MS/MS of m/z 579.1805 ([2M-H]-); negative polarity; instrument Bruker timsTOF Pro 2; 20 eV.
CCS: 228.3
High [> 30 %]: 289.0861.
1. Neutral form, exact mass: 290.0936
2. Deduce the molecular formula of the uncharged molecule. C11H18N2O5S
